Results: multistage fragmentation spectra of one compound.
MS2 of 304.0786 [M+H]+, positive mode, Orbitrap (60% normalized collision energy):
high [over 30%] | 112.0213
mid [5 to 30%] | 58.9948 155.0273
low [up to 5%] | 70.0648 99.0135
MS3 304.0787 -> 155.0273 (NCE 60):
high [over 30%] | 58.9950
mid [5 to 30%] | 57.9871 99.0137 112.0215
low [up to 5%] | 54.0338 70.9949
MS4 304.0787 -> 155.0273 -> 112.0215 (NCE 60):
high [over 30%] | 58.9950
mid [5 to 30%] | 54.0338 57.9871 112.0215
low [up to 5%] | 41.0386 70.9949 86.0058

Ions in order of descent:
C11H18N3O3S2+ -(C5H11NO2S)-> C6H7N2OS+ -(CHNO)-> C5H6NS+
formula: C11H17N3O3S2
smiles: CC1CS(=O)(=O)CCN1C(=O)NCCc1nccs1
